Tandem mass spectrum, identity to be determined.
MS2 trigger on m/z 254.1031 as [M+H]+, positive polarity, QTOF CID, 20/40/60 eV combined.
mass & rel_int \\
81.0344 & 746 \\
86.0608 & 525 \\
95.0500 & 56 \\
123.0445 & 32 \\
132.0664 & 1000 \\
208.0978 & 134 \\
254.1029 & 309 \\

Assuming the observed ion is [M+H]+, M is 254.1031 - 1.0073 = 253.0958 Da.
Filtering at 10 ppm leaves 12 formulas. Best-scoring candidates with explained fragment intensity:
C9H16FNO6 -1.4 ppm, 67%
C12H15NO5 +3.2 ppm, 100%
C10H17F2NO2S +4.0 ppm, 59%
C7H16ClN5O3 +6.5 ppm, 67%
C10H12FN5O2 -6.6 ppm, 60%
Going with C12H15NO5 here - most fragments fit it, +3.2 ppm off, RDBE 6.
Peak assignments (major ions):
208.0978 C11H14NO3+, loss of formic acid (or H2O + CO) (CH2O2)
132.0664 C5H10NO3+, loss of C7H6O2
123.0445 C7H7O2+, loss of C5H9NO3
95.0500 C6H7O+, loss of C6H9NO4
86.0608 C4H8NO+, loss of C8H8O4
81.0344 C5H5O+, loss of C7H11NO4
Top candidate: 4-[3-(furan-2-yl)propanoyl]morpholine-2-carboxylic acid, C12H15NO5, SMILES o1cccc1CCC(=O)N1CCOC(C(=O)O)C1
